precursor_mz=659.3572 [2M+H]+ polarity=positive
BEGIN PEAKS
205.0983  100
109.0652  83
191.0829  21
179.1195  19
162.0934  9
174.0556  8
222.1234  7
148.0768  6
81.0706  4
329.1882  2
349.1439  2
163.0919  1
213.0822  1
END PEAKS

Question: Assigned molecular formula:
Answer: C18H23N3O3
Question: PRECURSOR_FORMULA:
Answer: C36H47N6O6+
Question: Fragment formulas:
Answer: 222.1234 C11H16N3O2+; 205.0983 C11H13N2O2+; 191.0829 C10H11N2O2+; 179.1195 C10H15N2O+; 174.0556 C10H8NO2+; 148.0768 C9H10NO+; 109.0652 C7H9O+; 81.0706 C6H9+
Question: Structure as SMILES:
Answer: CNC(=O)c1cccc(CCNC(=O)NC(C)c2ccc(C)o2)c1
Question: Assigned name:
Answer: N-methyl-3-[2-({[1-(5-methylfuran-2-yl)ethyl]carbamoyl}amino)ethyl]benzamide
Question: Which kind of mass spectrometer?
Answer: Bruker timsTOF Pro 2
Question: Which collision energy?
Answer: 60 eV
Question: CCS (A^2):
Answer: 245.3
